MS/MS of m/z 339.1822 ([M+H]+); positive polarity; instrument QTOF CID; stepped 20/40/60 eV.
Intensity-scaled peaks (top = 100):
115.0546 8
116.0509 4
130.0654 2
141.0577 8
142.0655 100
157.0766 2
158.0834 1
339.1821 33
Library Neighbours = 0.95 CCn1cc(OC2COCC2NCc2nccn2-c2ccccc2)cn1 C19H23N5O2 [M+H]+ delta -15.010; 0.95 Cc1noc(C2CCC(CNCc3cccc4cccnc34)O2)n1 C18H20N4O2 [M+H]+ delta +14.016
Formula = C19H22N4O2
Fragments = 142.0655 C10H8N+; 141.0577 C10H7N+
Smiles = CCn1cc(OC2COCC2NCc2cccc3cccnc23)cn1
Name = (3S,4S)-4-[(1-ethyl-1H-pyrazol-4-yl)oxy]-N-[(quinolin-8-yl)methyl]oxolan-3-amine
